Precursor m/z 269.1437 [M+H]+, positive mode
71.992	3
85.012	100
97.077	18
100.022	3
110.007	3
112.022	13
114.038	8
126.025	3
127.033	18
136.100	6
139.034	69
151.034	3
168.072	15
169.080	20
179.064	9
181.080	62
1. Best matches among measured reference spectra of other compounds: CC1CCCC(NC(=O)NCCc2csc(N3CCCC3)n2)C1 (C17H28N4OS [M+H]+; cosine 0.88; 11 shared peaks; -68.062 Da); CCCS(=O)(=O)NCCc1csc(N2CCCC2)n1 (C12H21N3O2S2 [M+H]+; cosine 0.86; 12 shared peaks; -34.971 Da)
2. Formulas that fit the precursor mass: C12H26ClO2P (+2.0 ppm), C12H20N4OS (+2.4 ppm), C11H22ClFN2O2 (+3.9 ppm); 16 CHNOPSFCl formulas within 10 ppm
3. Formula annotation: C12H20N4OS
4. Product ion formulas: 181.080 C9H13N2S+, 169.080 C8H13N2S+, 139.034 C6H7N2S+, 127.033 C5H7N2S+, 97.077 C5H9N2+
5. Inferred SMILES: C1CCCN1c1nc(CCNC(=O)NCC)cs1
6. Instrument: Bruker timsTOF Pro 2
7. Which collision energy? 60 eV
8. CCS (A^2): 161.1
